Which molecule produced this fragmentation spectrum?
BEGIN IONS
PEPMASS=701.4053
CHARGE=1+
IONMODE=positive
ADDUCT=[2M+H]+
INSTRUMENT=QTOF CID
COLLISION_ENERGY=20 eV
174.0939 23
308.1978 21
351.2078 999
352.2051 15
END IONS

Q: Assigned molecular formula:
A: C22H26N2O2
Q: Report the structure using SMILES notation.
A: N(Cc1ccc(N2CCCC2=O)cc1)Cc1cccc2c1OC(C)(C)C2
